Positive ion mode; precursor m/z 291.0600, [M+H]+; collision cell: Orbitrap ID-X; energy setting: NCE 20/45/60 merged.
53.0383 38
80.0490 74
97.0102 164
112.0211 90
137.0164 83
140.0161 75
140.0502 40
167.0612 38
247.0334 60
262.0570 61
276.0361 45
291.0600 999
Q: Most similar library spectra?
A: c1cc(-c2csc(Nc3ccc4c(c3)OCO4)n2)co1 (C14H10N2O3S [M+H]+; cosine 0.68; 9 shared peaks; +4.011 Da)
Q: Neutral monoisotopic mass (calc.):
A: 290.0525
Q: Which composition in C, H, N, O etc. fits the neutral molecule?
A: C14H11FN2O2S
Q: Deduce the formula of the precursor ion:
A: C14H12FN2O2S+
Q: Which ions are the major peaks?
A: 276.0361 C13H9FN2O2S+, 262.0570 C13H11FN2OS+, 247.0334 C12H8FN2OS+, 140.0502 C7H7FNO+, 137.0164 C6H5N2S+
Q: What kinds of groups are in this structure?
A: methoxy; aniline nitrogen; benzene ring; furan; thiazole; aryl fluoride
Q: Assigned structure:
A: COc1ccc(Nc2nc(-c3ccoc3)cs2)cc1F
